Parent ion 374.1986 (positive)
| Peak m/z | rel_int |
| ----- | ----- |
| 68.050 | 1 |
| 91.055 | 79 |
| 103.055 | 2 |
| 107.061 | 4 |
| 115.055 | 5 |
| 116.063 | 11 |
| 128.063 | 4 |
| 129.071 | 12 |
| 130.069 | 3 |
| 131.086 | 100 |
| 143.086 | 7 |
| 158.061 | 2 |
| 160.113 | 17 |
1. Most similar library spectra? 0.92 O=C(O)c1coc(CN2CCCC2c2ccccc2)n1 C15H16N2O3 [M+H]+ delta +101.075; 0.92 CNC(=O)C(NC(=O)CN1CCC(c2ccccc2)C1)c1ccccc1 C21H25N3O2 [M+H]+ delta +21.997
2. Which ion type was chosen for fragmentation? [M+H]+
3. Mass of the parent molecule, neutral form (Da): 373.1903
4. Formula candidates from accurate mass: C14H27F4N5S (-2.7 ppm), C22H23N5O (+2.8 ppm), C14H24F5N5O (+3.3 ppm), C13H31N3O7S (+8.2 ppm), C16H34ClFNO3P (-9.5 ppm); 52 CHNOPSFCl formulas within 10 ppm
5. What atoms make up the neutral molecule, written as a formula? C22H23N5O
6. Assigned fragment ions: 160.113 C11H14N+; 131.086 C10H11+; 129.071 C10H9+; 116.063 C9H8+; 91.055 C7H7+
7. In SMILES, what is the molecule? O=c1c2cc(C)ccc2n2c(CN3CCCC3c3ccccc3)nnc2n1C
8. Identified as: 4,7-dimethyl-1-[(2-phenylpyrrolidin-1-yl)methyl]-4H,5H-[1,2,4]triazolo[4,3-a]quinazolin-5-one
9. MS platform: Bruker timsTOF Pro 2
10. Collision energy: 60 eV
11. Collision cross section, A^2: 188.3
